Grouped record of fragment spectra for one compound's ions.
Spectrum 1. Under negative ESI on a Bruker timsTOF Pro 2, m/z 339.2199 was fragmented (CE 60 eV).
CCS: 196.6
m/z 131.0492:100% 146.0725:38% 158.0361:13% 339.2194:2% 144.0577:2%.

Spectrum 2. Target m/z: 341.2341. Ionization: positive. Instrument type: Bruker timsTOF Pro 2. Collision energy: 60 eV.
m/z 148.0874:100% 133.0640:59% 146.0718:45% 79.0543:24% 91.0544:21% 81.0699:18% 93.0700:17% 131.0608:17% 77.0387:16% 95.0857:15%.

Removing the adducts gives 340.2272 from 339.2199 as [M-H]-; 340.2268 from 341.2341 as [M+H]+.
Molecular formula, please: C20H28N4O. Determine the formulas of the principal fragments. from the [M-H]- precursor, 158.0361 C8H4N3O-, 146.0725 C8H8N3-. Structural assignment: Cn1ncc2ccc(NC(=O)CC3CCC4(CCNCC4)CC3)cc21.
